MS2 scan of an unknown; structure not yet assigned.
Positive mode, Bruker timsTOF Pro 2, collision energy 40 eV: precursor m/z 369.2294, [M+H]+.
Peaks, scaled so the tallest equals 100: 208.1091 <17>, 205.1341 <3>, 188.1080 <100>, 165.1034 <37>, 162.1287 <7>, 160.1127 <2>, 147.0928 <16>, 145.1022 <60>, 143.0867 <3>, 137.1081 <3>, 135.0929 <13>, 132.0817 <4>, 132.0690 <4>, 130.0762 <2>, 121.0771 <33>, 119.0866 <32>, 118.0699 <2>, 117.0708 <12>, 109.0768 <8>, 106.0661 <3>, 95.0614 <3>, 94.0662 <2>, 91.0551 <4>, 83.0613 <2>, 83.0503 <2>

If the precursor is [M+H]+, then M = 369.2294 - 1.0073 = 368.2221 Da.
Of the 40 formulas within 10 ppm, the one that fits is C21H28N4O2 (+2.4 ppm, RDBE 10).
The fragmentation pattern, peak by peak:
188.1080 C12H14NO+, loss of C9H15N3O
165.1034 C9H13N2O+, loss of C12H16N2O
145.1022 C11H13+, loss of C10H16N4O2
121.0771 C7H9N2+, loss of C14H20N2O2
119.0866 C9H11+, loss of C12H18N4O2
Assigned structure Cn1nccc1C1CC(NC(=O)N2CCCc3ccccc3CC2)CCO1; molecular formula C21H28N4O2.
